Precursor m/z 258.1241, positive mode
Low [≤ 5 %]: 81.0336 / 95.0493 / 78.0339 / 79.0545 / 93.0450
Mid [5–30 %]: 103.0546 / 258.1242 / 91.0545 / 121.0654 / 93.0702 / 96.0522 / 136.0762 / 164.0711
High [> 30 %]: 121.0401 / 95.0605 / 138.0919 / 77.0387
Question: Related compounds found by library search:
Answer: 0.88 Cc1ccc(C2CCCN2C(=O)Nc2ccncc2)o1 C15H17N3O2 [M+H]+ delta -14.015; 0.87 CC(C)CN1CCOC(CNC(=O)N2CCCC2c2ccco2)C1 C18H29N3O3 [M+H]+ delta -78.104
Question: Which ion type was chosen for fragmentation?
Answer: [M+H]+
Question: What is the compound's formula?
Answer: C14H15N3O2
Question: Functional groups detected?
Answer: urea, pyridine, pyrrolidine, furan
Question: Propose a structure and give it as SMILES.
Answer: O=C(Nc1ccncc1)N1CCCC1c1ccco1
Question: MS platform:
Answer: Bruker timsTOF Pro 2
Question: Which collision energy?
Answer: 20/40/60 eV combined
Question: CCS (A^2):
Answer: 158.4
